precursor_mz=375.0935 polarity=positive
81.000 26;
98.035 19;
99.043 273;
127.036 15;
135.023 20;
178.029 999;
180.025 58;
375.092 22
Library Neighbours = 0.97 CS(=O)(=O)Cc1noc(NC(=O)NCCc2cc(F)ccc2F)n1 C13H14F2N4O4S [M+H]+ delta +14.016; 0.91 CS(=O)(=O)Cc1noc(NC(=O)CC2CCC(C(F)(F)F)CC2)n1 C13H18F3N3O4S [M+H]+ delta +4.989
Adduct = [M+H]+
Neutral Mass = 374.0860
Formula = C14H16F2N4O4S
Rdbe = 8
Smiles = CC(CNC(=O)Nc1nc(CS(C)(=O)=O)no1)c1ccc(F)cc1F
Instrument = Bruker timsTOF Pro 2
Collision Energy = 20/40/60 eV combined
Ccs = 181.7
